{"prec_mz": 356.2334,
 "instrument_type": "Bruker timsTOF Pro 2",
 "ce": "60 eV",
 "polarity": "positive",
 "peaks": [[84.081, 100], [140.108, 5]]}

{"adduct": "[M+H]+", "neutral_mass": "355.2260", "formula": "C21H29N3O2", "diagnostic_ions": "84.081 = tetrahydropyridinium (piperidine type)", "groups": "amide; aniline nitrogen; benzene ring; piperidine", "smiles": "CCC(=O)N1CCCCC1C(=O)N1CCCN2c3ccccc3CC2C1"}
